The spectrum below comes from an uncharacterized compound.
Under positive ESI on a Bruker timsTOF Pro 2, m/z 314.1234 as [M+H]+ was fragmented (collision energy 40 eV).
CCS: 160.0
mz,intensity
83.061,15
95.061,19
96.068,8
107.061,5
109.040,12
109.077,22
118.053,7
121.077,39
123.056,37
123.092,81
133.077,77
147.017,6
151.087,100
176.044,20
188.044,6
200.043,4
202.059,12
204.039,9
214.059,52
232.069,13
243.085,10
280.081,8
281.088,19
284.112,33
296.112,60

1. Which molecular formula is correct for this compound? C13H14F3N5O
2. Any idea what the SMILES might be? Cn1ccnc1C1OCCC1Nc1nccc(C(F)(F)F)n1
